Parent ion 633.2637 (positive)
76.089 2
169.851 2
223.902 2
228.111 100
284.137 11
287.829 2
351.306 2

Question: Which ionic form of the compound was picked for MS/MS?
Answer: [2M+Na]+
Question: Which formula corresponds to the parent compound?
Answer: C15H19N3O4
Question: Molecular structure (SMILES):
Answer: CC(C(=O)O)C(=O)N1CCN(c2ccc(C(N)=O)cc2)CC1
Question: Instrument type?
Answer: Bruker timsTOF Pro 2
Question: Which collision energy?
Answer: 60 eV
Question: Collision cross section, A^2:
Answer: 221.1
